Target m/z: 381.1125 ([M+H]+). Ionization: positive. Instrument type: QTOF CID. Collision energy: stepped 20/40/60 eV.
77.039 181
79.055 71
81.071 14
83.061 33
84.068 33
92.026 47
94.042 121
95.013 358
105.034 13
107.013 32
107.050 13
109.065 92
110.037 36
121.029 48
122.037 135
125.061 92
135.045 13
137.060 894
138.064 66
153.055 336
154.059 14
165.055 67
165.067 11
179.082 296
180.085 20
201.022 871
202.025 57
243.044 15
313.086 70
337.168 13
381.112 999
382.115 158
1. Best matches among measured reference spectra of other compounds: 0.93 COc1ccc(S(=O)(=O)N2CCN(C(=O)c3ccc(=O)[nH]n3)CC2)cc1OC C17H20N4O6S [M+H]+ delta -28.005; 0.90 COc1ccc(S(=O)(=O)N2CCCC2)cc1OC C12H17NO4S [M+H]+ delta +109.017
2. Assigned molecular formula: C17H20N2O6S
3. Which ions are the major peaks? 201.022 C8H9O4S+; 179.082 C9H11N2O2+; 137.060 C8H9O2+; 95.013 C5H3O2+; 77.039 C6H5+
4. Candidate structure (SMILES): COc1ccc(S(=O)(=O)N2CCN(C(=O)c3ccco3)CC2)cc1OC
